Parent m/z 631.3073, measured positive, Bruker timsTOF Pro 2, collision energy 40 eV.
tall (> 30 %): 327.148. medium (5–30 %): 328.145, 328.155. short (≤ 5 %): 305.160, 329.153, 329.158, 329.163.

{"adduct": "[2M+Na]+", "formula": "C17H21FN2O2", "fragments": "327.148 C17H21FN2NaO2+"}
